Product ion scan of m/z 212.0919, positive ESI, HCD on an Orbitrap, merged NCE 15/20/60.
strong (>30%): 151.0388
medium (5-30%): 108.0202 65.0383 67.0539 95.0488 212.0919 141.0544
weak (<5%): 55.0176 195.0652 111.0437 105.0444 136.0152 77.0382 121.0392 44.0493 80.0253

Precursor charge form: [M+H]+
MolecularFormula: C10H13NO4
Tentative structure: COc1cc(C(=O)NCCO)ccc1O
Common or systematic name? Bryonamide B
